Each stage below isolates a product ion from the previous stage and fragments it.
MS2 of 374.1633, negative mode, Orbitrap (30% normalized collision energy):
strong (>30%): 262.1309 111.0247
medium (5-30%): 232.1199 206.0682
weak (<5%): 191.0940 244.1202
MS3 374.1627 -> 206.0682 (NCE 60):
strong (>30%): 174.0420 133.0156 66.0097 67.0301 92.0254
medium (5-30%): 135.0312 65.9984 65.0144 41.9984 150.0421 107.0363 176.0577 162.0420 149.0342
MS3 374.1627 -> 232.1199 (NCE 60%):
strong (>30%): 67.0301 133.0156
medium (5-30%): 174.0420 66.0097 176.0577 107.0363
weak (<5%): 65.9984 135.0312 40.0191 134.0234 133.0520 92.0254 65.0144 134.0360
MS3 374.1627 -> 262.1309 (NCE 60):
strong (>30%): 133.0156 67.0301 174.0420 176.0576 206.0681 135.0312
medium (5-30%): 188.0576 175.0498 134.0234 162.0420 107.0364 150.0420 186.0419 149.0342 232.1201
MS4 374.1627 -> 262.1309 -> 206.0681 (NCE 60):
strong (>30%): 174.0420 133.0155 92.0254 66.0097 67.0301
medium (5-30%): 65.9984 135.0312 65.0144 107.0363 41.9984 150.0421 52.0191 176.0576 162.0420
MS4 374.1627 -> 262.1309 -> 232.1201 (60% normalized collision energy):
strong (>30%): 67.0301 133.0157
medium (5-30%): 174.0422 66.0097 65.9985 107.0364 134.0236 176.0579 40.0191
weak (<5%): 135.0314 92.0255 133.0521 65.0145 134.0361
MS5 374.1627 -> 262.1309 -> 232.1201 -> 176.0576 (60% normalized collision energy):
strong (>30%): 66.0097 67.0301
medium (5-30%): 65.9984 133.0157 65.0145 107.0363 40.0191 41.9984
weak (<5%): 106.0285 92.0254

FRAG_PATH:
C18H21FN5O3- -(C10H13FO)-> C8H8N5O2-
C18H21FN5O3- -(C7H7FO2)-> C11H14N5O-
C18H21FN5O3- -(C6H5FO)-> C12H16N5O2- -(C4H8)-> C8H8N5O2-
C18H21FN5O3- -(C6H5FO)-> C12H16N5O2- -(CH2O)-> C11H14N5O- -(C4H8)-> C7H6N5O-
1. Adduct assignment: [M-H]-
2. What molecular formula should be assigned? C18H22FN5O3
3. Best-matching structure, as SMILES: CC(C)(C)n1ncc2c(=O)[nH]c(NCC(O)COc3ccc(F)cc3)nc21
